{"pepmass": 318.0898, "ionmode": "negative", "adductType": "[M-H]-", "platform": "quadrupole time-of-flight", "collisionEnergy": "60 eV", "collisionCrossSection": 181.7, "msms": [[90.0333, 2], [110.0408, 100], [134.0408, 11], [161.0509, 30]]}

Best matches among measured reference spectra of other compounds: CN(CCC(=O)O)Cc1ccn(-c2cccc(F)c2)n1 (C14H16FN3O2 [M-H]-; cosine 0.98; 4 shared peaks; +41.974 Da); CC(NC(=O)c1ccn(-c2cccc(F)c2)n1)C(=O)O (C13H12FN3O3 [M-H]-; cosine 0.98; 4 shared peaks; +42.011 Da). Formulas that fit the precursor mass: C15H14FN3O4 (+0.8 ppm), C10H14F5N3O3 (+4.8 ppm), C8H23ClN5O2PS (-8.7 ppm); 62 CHNOPSFCl formulas within 10 ppm. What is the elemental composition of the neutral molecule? C15H14FN3O4. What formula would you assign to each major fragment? 161.0509 C9H6FN2-. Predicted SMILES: O=C(O)C1COCCN1C(=O)c1ccn(-c2ccc(F)cc2)n1.
